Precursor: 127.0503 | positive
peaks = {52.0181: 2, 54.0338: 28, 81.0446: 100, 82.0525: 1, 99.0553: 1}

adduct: [M+H]+
formula: C5H6N2O2
fragments: 81.0446 C4H5N2+
neutral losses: CH2O2 (formic acid (or H2O + CO)) to 81.0446
class: Organoheterocyclic compounds > Azoles > Imidazoles
groups: carboxylic acid, imidazole
smiles: O=C(O)Cc1cnc[nH]1
name: 4-imidazoleacetate
instrument: Orbitrap ID-X
collision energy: NCE 60%
